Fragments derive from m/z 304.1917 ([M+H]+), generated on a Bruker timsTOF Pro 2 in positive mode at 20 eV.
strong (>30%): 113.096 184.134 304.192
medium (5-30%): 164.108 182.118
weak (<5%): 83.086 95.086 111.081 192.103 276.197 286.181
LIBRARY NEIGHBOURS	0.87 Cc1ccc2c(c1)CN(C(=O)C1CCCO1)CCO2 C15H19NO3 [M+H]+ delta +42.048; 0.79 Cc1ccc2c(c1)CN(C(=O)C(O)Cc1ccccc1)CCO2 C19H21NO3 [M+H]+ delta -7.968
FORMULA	C18H25NO3
FRAGMENTS	184.134 C10H18NO2+; 164.108 C10H14NO+; 113.096 C7H13O+
SMILES	Cc1ccc2c(c1)CN(C(=O)C1OCCC1C(C)C)CCO2
